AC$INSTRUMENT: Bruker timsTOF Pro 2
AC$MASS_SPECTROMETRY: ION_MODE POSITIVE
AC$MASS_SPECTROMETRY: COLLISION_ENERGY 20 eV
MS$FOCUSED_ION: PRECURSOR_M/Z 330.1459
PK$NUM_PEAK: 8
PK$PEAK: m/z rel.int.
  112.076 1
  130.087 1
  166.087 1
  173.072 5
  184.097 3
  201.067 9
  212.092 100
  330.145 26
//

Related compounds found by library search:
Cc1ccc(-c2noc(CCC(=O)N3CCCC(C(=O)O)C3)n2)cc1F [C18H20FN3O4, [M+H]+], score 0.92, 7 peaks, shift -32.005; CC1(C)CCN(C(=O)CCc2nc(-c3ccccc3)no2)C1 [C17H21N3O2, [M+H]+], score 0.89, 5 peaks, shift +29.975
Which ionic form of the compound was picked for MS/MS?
[M+H]+
Write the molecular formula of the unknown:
C17H19N3O4
What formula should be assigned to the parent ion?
C17H20N3O4+
Proposed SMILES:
O=C(O)C1CCN(C(=O)CCc2nc(-c3ccccc3)no2)CC1
